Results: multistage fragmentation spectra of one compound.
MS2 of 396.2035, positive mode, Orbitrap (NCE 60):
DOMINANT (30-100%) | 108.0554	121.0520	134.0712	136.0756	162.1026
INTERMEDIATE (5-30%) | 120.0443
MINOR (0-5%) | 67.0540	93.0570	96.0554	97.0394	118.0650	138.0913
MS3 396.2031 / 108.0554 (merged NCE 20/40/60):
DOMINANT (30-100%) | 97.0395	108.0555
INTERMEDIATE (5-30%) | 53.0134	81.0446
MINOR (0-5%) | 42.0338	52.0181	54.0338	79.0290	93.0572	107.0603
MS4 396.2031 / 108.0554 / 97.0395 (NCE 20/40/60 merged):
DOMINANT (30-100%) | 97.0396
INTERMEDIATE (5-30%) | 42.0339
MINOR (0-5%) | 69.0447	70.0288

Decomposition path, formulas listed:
C21H26N5O3+, minus C16H20N2O3 gives C5H6N3+
{"adduct": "[M+H]+", "formula": "C21H25N5O3", "smiles": "c1ccc(N2CC(C(=O)NC3CCCN(c4ncccn4)C3)CC2=O)c(OC)c1"}
